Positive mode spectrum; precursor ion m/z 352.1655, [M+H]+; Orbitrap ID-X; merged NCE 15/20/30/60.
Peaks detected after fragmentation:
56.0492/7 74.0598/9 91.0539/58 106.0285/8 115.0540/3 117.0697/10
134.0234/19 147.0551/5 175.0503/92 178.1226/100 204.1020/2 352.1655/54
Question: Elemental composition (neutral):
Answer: C20H21N3O3
Question: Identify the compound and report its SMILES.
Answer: Cc1nc2cc(NC(=O)N3CCOC(Cc4ccccc4)C3)ccc2o1
